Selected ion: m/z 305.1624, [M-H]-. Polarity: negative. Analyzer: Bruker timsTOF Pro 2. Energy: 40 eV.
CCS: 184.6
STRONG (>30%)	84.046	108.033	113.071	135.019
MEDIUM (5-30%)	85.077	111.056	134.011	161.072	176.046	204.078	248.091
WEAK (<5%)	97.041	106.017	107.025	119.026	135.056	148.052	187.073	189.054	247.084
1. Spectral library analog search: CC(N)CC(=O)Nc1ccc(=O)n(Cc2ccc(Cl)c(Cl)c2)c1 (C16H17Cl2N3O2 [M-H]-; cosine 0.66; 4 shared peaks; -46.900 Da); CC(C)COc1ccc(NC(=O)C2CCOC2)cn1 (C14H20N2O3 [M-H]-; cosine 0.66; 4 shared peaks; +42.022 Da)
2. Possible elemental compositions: C15H22N4O3 (+1.6 ppm), C12H23FN4O4 (-2.1 ppm), C13H19FN8 (-6.5 ppm); 15 CHNOPSFCl formulas within 10 ppm
3. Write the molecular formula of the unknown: C15H22N4O3
4. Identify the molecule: 2-methyl-N-[6-(2-methylpropoxy)pyridin-3-yl]-3-oxopiperazine-1-carboxamide
5. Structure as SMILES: CC(C)COc1ccc(NC(=O)N2CCNC(=O)C2C)cn1
